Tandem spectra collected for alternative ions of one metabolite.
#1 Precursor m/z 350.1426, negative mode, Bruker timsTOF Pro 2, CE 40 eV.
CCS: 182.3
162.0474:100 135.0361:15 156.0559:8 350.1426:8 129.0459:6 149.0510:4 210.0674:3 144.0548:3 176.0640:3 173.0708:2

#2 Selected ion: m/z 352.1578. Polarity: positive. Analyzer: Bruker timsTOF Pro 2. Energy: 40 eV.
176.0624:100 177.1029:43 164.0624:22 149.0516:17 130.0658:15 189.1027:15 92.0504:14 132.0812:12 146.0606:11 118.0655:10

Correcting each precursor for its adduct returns 351.1499 from 350.1426 as [M-H]-, 351.1505 from 352.1578 as [M+H]+.
Which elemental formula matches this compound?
C19H18FN5O
Annotate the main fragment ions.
from the [M+H]+ precursor, 189.1027 C11H13N2O+; 177.1029 C10H13N2O+; 176.0624 C9H7FN3+; 164.0624 C8H7FN3+; 149.0516 C8H6FN2+
Assigned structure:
CN1C(=O)CC(CNc2ncnc3cccc(F)c23)C1c1cccnc1
